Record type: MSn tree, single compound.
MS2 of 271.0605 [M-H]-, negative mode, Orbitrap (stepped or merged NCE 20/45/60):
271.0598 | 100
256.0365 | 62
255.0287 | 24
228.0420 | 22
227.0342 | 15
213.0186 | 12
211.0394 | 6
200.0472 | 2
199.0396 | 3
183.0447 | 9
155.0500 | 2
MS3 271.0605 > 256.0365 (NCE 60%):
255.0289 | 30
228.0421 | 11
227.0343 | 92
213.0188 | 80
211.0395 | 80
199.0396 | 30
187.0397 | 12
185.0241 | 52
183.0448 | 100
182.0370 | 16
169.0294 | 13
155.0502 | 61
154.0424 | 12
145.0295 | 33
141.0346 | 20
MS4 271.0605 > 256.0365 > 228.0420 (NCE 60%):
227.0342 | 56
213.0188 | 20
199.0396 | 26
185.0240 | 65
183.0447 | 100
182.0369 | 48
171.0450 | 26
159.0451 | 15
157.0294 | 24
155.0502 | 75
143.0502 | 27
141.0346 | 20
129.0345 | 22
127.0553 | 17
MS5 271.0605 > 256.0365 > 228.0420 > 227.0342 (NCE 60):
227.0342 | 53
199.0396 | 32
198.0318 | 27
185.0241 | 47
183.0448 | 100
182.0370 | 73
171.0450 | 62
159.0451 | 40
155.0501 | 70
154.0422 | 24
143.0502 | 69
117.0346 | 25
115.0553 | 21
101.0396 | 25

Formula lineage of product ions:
C15H11O5- -(CH3)-> C14H8O5- -(CO)-> C13H8O4- -(H)-> C13H7O4-
1. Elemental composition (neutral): C15H12O5
2. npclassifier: Shikimates and Phenylpropanoids > Coumarins > Isocoumarins
3. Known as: Alternariol monomethyl ether
4. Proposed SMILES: COc1cc(O)c2c(=O)oc3cc(O)cc(C)c3c2c1
5. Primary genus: Alternaria
